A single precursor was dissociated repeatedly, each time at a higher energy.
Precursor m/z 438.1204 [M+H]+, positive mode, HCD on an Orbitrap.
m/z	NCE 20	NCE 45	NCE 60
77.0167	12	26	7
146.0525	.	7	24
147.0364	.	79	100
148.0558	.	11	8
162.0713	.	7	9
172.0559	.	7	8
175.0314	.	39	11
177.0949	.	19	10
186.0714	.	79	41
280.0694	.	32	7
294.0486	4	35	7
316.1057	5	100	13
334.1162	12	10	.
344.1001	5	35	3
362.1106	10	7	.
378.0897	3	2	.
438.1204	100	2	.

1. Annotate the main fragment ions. 362.1106 C18H15F3N3O2+; 344.1001 C18H13F3N3O+; 334.1162 C17H15F3N3O+; 316.1057 C17H13F3N3+; 280.0694 C13H9F3N3O+; 186.0714 C12H9FN+; 146.0525 C5H6F2N3+; 77.0167 CH5N2S+
2. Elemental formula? C19H18F3N5O2S
3. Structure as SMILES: CC1OCC2(c3cc(NC(=O)c4cnc(C(F)F)cn4)ccc3F)N=C(N)SCC12
4. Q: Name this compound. Elenbecestat
